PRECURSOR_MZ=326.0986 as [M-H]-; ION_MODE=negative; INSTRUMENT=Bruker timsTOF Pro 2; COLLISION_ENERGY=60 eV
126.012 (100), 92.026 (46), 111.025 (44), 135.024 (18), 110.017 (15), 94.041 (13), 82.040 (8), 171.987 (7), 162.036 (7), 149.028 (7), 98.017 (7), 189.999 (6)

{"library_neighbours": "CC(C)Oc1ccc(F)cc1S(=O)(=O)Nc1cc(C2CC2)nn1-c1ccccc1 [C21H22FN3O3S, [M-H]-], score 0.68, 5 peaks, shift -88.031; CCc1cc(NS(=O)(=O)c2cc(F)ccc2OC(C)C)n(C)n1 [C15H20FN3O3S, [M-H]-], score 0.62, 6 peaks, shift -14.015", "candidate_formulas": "C14H18FN3O3S (+1.8 ppm), C10H20ClFN5O2P (+9.7 ppm), C19H18ClNO2 (+10.0 ppm); 56 CHNOPSFCl formulas within 10 ppm", "formula": "C14H18FN3O3S", "fragments": "126.012 C4H4N3S-, 111.025 C6H4FO-, 92.026 C4H2N3-", "groups": "sulfonamide, benzene ring, pyrazole, aryl fluoride", "smiles": "c1cc(F)cc(S(=O)(=O)Nc2ccnn2CC)c1OC(C)C"}
